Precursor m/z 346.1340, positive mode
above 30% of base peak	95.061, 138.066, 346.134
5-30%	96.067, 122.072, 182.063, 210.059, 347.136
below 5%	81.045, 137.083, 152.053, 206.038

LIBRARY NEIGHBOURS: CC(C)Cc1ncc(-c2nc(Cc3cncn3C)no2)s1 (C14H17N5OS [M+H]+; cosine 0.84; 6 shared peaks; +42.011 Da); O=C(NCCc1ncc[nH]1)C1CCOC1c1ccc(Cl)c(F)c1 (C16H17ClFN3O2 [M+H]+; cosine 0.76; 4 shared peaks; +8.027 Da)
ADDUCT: [M+H]+
CANDIDATE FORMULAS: C16H19N5O2S (+2.3 ppm), C14H24N3O3PS (-2.5 ppm), C14H21FN3O4P (+3.9 ppm); 67 CHNOPSFCl formulas within 10 ppm
FORMULA: C16H19N5O2S
FRAGMENTS: 182.063 C9H12NOS+; 152.053 C8H10NS+; 95.061 C5H7N2+
SMILES: Cc1nc(C2CCCOC2)sc1-c1nc(Cc2cncn2C)no1
INSTRUMENT: Bruker timsTOF Pro 2
COLLISION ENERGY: 40 eV
CCS: 195.5
